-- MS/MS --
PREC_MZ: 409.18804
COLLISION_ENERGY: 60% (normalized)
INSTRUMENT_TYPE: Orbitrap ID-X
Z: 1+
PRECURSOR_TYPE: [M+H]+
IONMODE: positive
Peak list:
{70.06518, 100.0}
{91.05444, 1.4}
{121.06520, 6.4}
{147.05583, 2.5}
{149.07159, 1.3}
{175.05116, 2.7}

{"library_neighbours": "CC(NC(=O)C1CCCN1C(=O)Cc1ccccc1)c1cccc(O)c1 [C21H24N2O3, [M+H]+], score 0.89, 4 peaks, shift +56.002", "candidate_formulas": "C22H24N4O4 (+2.5 ppm), C14H28F4N4O3S (-2.6 ppm), C20H32ClF2O2P (+2.7 ppm), C14H29ClN8O2S (-3.7 ppm); 60 CHNOPSFCl formulas within 5 ppm", "formula": "C22H24N4O4", "groups": "methoxy, urea, benzene ring, pyrrolidine", "name": "2-[3-(4-METHOXYPHENYL)-1,2,4-OXADIAZOL-5-YL]-N-[(3-METHOXYPHENYL)METHYL]PYRROLIDINE-1-CARBOXAMIDE", "smiles": "COc1ccc(-c2noc(C3CCCN3C(=O)NCc3cccc(OC)c3)n2)cc1"}
